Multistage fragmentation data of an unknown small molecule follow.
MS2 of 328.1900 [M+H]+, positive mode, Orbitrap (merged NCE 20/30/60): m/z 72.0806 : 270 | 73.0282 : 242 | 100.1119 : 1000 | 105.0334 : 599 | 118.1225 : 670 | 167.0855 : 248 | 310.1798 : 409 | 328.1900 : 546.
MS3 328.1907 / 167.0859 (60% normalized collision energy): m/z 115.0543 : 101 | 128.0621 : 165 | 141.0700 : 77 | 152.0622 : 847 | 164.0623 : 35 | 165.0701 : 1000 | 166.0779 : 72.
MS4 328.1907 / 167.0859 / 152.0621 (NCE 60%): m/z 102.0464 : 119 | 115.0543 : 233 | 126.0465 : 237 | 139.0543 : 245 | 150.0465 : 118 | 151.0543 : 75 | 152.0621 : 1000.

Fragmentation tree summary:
C20H26NO3+, minus C7H15NO3 gives C13H11+, minus CH3 gives C12H8+
Provide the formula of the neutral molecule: C20H25NO3
Ontology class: Benzene and substituted derivatives / Diphenylmethanes
Putative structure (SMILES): CCN(CC)CCOC(=O)C(O)(c1ccccc1)c1ccccc1
Compound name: Benactyzine
